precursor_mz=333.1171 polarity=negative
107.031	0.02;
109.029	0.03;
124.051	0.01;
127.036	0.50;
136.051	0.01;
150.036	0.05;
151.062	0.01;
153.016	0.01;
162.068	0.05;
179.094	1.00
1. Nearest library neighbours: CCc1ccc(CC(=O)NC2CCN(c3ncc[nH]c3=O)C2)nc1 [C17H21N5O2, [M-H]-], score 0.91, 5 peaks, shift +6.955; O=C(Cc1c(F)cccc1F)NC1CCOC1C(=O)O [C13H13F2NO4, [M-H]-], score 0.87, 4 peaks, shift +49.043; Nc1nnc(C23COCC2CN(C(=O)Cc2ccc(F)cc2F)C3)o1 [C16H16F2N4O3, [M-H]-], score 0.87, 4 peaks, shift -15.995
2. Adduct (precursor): [M-H]-
3. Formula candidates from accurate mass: C16H16F2N4O2 (+0.7 ppm), C17H20FN2O2P (-0.8 ppm), C8H20F2N6O4S (+2.7 ppm), C16H19FN4OS (-5.9 ppm), C15H24Cl2N2O2 (+8.7 ppm); 67 CHNOPSFCl formulas within 10 ppm
4. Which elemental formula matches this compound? C16H16F2N4O2
5. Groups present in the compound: amide, benzene ring, pyrrolidine, aryl fluoride
6. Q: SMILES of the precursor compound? O=C(Cc1cccc(F)c1F)NC1CCN(c2ncc[nH]c2=O)C1
7. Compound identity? 2-(2,3-difluorophenyl)-N-[1-(3-oxo-3,4-dihydropyrazin-2-yl)pyrrolidin-3-yl]acetamide
8. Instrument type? Bruker timsTOF Pro 2
9. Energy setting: 40 eV
10. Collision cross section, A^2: 171.5
